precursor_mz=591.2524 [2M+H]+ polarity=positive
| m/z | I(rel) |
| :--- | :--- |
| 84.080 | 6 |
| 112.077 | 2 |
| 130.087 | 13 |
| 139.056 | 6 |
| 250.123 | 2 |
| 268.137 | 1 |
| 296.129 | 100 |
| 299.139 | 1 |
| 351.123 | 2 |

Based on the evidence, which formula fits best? C15H18FNO4
Top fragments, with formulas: 296.129 C15H19FNO4+; 130.087 C6H12NO2+; 84.080 C5H10N+
SMILES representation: COc1ccc(CC(=O)N2CCC(C)(C(=O)O)C2)cc1F
MS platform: Bruker timsTOF Pro 2
Energy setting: 20/40/60 eV combined
Collision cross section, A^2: 228.1
